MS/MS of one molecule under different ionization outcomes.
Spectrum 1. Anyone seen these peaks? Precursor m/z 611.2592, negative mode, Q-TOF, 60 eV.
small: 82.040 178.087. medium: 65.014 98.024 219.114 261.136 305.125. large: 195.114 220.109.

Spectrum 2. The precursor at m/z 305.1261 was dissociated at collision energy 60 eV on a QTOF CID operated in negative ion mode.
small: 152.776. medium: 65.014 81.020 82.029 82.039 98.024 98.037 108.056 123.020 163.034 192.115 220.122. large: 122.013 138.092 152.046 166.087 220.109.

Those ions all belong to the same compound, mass 306.1332 from 611.2592 as [2M-H]-; 306.1334 from 305.1261 as [M-H]-.
FORMULA: C14H18N4O4
FRAGMENTS: from the [M-H]- precursor, 166.087 C9H12NO2-; 152.046 C6H6N3O2-; 138.092 C8H12NO-; 122.013 C5H2N2O2-; 98.024 C4H4NO2-
SMILES: O=C(O)c1cc(NC(=O)C2CC(=O)N(C3CCCC3)C2)[nH]n1
